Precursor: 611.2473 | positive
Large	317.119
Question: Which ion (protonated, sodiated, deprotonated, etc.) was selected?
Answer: [2M+Na]+
Question: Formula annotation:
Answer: C14H16F2N4O
Question: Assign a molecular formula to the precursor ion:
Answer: C28H32F4N8NaO2+
Question: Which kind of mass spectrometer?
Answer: Bruker timsTOF Pro 2
Question: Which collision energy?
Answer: 60 eV
Question: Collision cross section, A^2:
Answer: 233.9
